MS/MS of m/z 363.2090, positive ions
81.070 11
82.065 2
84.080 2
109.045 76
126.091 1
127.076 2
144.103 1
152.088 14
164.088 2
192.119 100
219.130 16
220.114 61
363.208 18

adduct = [M+H]+
formula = C20H27FN2O3
smiles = O=C(O)C1CCC(NC(=O)C2CCCN(Cc3cccc(F)c3)C2)CC1
instrument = Bruker timsTOF Pro 2
collision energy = 40 eV
ccs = 193.2
